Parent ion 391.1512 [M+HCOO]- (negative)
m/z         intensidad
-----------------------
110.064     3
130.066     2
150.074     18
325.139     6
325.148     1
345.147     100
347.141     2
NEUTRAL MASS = 346.1527
CANDIDATE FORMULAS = C16H24F2N2O2S (+1.0 ppm), C14H26F3O4P (+2.6 ppm), C15H23FN2O6 (-2.9 ppm), C12H20F2N8S (+8.7 ppm), C15H26N2O5S (-9.4 ppm); 68 CHNOPSFCl formulas within 10 ppm
FORMULA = C16H24F2N2O2S
PRECURSOR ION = C17H25F2N2O4S-
FRAGMENTS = 345.147 C16H23F2N2O2S-; 325.139 C16H22FN2O2S-; 150.074 C6H10F2NO-
GROUPS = urea; morpholine; thiophene
SMILES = CC(C)CC(NC(=O)N1CCOC(C)(C(F)F)C1)c1cccs1
INSTRUMENT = Bruker timsTOF Pro 2
COLLISION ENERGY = 20 eV
CCS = 188.3
